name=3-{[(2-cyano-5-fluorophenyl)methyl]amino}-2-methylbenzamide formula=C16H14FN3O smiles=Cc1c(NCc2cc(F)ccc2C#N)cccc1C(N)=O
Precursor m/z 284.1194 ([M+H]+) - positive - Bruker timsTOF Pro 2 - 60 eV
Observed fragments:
strong (>30%): 104.050 106.066
medium (5-30%): 105.057 108.037 134.041 135.048 223.067 237.082
CCS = 158.6
